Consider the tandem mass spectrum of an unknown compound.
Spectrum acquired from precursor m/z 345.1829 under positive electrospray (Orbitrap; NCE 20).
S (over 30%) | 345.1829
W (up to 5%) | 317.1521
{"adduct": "[M+H]+", "formula": "C17H21FN6O", "smiles": "Cc1nc(N2CCN(c3cc(C4CCC4)ncn3)CC2)[nH]c(=O)c1F"}
